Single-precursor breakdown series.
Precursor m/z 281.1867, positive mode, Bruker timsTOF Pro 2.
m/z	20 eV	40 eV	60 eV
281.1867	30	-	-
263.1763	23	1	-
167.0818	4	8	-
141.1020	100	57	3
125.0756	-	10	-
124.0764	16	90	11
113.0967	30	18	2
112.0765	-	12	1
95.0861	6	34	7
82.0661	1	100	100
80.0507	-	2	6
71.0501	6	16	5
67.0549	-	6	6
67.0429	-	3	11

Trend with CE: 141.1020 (C7H13N2O+) dominant early, 82.0661 (C5H8N+) dominant late.
Identify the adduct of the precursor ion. [M+H]+
Which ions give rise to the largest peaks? 263.1763 C15H23N2O2+; 141.1020 C7H13N2O+; 124.0764 C7H10NO+; 113.0967 C7H13O+; 112.0765 C6H10NO+; 95.0861 C7H11+; 82.0661 C5H8N+; 71.0501 C4H7O+
Which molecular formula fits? C15H24N2O3
SMILES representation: CCC1OCCCC1C(=O)NCCc1c(C)noc1C
Name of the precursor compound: N-[2-(3,5-dimethyl-1,2-oxazol-4-yl)ethyl]-2-ethyloxane-3-carboxamide
